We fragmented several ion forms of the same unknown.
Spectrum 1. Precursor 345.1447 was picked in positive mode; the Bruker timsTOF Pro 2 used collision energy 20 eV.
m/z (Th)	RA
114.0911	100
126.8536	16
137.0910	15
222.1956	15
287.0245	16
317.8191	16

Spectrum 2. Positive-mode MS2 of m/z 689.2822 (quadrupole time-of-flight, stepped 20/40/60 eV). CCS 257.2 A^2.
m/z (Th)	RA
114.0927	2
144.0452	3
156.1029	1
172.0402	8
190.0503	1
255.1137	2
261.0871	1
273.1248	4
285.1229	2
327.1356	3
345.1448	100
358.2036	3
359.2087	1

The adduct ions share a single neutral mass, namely 344.1374 from 345.1447 as [M+H]+, 344.1375 from 689.2822 as [2M+H]+.
{"formula": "C18H20N2O5", "fragments": "from the [2M+H]+ precursor, 345.1448 C18H21N2O5+; 327.1356 C18H19N2O4+; 273.1248 C15H17N2O3+; 172.0402 C10H6NO2+", "smiles": "O=C(O)CCN(CC1CCCO1)C(=O)c1cc2ccccc2c(=O)[nH]1"}
